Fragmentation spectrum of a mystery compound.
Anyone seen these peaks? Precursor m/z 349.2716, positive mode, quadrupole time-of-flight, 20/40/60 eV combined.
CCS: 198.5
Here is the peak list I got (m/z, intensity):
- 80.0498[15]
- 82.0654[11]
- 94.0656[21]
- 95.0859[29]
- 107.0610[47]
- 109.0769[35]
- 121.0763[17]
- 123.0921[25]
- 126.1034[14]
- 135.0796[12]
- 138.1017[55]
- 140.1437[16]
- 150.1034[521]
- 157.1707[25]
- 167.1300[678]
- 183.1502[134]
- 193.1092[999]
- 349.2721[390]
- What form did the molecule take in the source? [M+H]+
- Give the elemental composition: C18H32N6O
- Canonical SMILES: Cc1cc(CNC(=O)NC2CCC(CN(C)C)CC2)nc(N(C)C)n1
